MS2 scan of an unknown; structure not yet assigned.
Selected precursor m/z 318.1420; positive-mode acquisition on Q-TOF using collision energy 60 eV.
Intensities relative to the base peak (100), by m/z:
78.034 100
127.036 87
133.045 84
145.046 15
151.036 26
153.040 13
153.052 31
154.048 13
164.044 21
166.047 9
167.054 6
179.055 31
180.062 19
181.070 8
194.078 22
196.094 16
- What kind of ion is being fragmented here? [M+H]+
- Product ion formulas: 179.055 C10H7F2N+; 153.052 C9H7F2+; 133.045 C9H6F+; 127.036 C7H5F2+; 78.034 C5H4N+
- What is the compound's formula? C17H17F2N3O
- Putative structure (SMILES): CN1CCC(NC(=O)c2ccccn2)C1c1ccc(F)c(F)c1
- Library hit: N-[2-(3,4-difluorophenyl)-1-methylpyrrolidin-3-yl]pyridine-2-carboxamide
